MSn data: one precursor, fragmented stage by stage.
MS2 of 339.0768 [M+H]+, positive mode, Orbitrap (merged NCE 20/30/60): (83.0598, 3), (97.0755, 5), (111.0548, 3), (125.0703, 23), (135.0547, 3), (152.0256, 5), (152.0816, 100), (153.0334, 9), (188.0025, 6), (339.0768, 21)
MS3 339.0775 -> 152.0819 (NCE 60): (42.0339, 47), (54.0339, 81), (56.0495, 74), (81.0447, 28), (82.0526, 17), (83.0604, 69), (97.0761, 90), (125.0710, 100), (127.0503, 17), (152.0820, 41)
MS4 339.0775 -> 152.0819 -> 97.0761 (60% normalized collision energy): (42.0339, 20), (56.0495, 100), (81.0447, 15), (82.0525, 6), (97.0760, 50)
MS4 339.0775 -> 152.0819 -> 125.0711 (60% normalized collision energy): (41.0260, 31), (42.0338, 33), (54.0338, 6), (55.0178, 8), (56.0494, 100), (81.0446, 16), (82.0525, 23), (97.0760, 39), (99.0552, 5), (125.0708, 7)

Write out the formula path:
C15H17Cl2N4O+ -(C8H7Cl2N)-> C7H10N3O+ -(C2HNO)-> C5H9N2+
C15H17Cl2N4O+ -(C8H7Cl2N)-> C7H10N3O+ -(CHN)-> C6H9N2O+
So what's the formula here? C15H16Cl2N4O. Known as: 3-[4-(2,3-dichlorophenyl)piperazin-1-yl]-1-methyl-1,2-dihydropyrazin-2-one. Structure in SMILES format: Cn1ccnc(N2CCN(c3cccc(Cl)c3Cl)CC2)c1=O.
